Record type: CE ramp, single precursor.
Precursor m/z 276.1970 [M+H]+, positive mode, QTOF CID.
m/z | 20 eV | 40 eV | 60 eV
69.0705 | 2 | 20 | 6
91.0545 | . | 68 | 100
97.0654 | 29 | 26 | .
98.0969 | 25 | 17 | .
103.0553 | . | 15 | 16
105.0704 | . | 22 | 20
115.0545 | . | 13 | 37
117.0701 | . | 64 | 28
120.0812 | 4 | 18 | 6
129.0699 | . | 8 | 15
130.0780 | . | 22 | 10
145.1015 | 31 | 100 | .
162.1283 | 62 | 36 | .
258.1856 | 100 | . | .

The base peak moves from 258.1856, C17H24NO+, at the lowest energy to 91.0545, C7H7+, at the highest.
Major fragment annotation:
258.1856 C17H24NO+, 162.1283 C11H16N+, 145.1015 C11H13+, 130.0780 C10H10+, 129.0699 C10H9+, 120.0812 C8H10N+, 117.0701 C9H9+, 115.0545 C9H7+
Q: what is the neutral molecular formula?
C17H25NO2
Inferred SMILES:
c1cccc(C(CNC(=O)C2CCCC2)CC(C)O)c1
